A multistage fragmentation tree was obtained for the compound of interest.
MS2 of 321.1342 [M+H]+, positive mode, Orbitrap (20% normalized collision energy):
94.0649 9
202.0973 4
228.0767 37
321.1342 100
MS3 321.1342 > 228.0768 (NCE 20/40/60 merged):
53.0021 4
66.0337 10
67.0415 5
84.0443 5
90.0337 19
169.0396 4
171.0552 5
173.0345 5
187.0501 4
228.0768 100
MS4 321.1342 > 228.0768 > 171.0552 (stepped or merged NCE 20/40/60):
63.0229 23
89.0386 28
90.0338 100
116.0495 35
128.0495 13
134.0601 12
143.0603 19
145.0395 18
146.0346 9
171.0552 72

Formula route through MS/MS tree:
C18H17N4O2+ -(C6H7N)-> C12H10N3O2+ -(C2H3NO)-> C10H7N2O+
FORMULA	C18H16N4O2
SMILES	Cn1nc(-c2cccc(NC(=O)Nc3ccccc3)c2)ccc1=O
